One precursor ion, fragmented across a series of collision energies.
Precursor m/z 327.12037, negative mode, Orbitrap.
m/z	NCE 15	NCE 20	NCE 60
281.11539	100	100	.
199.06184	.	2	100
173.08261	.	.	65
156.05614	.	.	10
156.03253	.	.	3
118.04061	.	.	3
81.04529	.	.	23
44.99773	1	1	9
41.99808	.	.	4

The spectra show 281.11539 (C14H13N6O-) as the strongest signal at low energy, with 199.06184 (C10H7N4O-) taking its place at high energy.
Which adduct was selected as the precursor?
[M+HCOO]-
Assigned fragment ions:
281.11539 C14H13N6O-; 199.06184 C10H7N4O-; 173.08261 C9H9N4-; 156.05614 C9H6N3-; 81.04529 C4H5N2-
From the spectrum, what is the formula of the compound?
C14H14N6O
Suggested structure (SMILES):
Cc1nc(-c2cccc(NC(=O)c3cnn(C)c3)c2)n[nH]1
